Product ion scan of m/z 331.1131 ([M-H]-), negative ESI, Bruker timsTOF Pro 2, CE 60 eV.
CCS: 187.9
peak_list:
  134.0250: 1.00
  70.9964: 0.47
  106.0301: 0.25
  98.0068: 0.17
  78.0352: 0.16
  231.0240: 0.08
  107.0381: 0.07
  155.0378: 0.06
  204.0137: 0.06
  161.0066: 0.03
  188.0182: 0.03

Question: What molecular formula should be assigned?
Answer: C17H20N2O3S
Question: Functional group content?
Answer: amide, alcohol, benzene ring, thiazole
Question: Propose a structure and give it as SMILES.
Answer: Cc1ncsc1C(=O)Nc1ccc(OC2CCCCC2O)cc1
